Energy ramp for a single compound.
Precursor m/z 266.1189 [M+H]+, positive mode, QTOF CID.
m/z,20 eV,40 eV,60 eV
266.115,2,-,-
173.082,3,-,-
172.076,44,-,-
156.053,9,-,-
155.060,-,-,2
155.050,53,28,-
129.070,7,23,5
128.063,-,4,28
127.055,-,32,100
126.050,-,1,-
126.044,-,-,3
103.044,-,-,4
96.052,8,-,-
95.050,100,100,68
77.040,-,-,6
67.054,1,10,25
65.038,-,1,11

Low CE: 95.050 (C6H7O+) most intense. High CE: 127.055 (C10H7+) most intense.
FORMULA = C17H15NO2
SMILES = c12ccccc1ccc(C(=O)NC(C)c1ccco1)c2
